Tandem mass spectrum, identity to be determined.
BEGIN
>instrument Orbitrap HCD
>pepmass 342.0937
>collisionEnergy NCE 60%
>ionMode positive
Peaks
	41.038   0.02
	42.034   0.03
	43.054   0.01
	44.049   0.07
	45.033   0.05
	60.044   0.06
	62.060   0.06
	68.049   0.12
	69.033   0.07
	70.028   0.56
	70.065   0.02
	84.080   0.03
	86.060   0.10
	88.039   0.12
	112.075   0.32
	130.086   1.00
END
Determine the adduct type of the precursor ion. [M+H]+
Molecular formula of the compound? C14H19N3O3S2
Top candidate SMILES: Cc1sc2nc(SCCCC(=O)NCCO)[nH]c(=O)c2c1C
